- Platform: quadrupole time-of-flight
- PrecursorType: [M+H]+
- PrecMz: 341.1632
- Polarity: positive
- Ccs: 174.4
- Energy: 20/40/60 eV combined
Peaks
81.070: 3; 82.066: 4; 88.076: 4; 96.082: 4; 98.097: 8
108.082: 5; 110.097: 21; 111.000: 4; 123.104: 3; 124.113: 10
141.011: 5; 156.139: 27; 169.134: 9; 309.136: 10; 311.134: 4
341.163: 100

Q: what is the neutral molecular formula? C17H25ClN2O3. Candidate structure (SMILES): c1(Cl)cccc(OCC(=O)NCC2CCN(CCOC)CC2)c1.
